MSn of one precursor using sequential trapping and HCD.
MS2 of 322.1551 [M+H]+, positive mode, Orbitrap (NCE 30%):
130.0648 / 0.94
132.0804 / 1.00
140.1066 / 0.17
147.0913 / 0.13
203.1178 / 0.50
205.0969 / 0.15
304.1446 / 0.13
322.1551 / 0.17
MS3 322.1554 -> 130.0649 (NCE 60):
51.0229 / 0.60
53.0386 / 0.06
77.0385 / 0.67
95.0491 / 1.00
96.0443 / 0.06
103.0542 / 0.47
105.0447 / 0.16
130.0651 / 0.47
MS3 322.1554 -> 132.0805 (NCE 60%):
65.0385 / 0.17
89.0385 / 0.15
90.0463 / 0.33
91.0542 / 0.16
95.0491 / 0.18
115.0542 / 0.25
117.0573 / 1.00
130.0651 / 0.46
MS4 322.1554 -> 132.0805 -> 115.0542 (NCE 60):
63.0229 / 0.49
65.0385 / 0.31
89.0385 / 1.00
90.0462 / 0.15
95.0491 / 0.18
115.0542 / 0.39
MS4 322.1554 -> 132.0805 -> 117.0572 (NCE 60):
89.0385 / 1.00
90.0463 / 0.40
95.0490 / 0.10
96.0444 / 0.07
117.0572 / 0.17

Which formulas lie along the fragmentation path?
C19H20N3O2+ -(C10H12N2O2)-> C9H8N+
C19H20N3O2+ -(C10H10N2O2)-> C9H10N+ -(H3N)-> C9H7+
C19H20N3O2+ -(C10H10N2O2)-> C9H10N+ -(CH3)-> C8H7N+
Question: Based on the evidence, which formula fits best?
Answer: C19H19N3O2
Question: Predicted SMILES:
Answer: O=C(C1CC(c2ccccc2)=NO1)N1CCCC1c1cccnc1
